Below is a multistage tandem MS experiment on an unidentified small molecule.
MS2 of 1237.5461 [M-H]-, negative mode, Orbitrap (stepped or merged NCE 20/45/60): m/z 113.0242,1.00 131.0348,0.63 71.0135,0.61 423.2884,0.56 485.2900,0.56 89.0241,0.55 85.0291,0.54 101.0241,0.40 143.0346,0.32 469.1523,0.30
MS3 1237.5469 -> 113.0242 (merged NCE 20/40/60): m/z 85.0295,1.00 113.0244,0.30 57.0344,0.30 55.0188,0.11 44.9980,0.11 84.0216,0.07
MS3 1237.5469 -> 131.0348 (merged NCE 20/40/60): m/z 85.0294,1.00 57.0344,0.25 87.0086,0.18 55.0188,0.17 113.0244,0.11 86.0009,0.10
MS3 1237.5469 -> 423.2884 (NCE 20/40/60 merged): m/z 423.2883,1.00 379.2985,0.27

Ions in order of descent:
C57H89O29- -(C52H84O26)-> C5H5O3-
C57H89O29- -(C52H82O25)-> C5H7O4-
Question: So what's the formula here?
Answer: C57H90O29
Question: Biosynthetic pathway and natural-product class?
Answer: Terpenoids; Triterpenoids; Oleanane triterpenoids
Question: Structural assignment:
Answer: CC1OC(OC2C(OC(=O)C34CCC(C)(C)CC3C3=CCC5C6(C)CC(O)C(OC7OC(CO)C(O)C(O)C7O)C(CO)(C(=O)O)C6CCC5(C)C3(C)CC4O)OCC(O)C2O)C(O)C(O)C1OC1OCC(O)C(OC2OCC(O)(CO)C2O)C1O
Question: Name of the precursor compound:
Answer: Platyconic acid A
Question: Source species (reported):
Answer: Platycodon grandiflorus
